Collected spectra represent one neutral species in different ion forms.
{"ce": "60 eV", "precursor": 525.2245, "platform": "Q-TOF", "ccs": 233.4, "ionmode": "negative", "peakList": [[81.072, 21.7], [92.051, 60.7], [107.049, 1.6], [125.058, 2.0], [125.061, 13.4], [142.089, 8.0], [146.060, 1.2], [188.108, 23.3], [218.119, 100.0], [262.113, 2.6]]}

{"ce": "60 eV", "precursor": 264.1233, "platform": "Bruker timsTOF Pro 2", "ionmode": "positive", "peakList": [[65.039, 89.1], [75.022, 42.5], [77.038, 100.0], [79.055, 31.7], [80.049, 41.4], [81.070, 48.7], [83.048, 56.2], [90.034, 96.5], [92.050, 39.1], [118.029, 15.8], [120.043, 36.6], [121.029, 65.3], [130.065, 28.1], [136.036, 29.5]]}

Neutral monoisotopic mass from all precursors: 263.1159 from 525.2245 as [2M-H]-; 263.1160 from 264.1233 as [M+H]+.
Q: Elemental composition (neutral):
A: C14H17NO4
Q: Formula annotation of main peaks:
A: from the [2M-H]- precursor, 218.119 C13H16NO2-; 188.108 C12H14NO-; 125.061 C7H9O2-; 92.051 C6H6N-; 81.072 C6H9-
Q: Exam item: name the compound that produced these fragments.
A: 3-[3-(oxolan-3-yl)propanamido]benzoic acid
Q: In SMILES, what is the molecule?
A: O=C(CCC1CCOC1)Nc1cccc(C(=O)O)c1
